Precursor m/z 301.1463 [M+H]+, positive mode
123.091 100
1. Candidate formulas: C8H19ClF2N8 (+0.3 ppm), C13H26F2OS2 (-1.0 ppm), C18H21ClN2 (-1.0 ppm), C10H25ClN4O2S (+1.2 ppm), C16H17FN4O (+1.3 ppm); 14 CHNOPSFCl formulas within 5 ppm
2. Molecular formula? C16H17FN4O
3. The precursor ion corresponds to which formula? C16H18FN4O+
4. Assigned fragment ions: 123.091 C7H11N2+
5. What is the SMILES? Cc1cc(C)n(C(C)c2nc(-c3ccc(F)c(C)c3)no2)n1
6. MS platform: Orbitrap ID-X
7. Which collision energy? 30% (normalized)
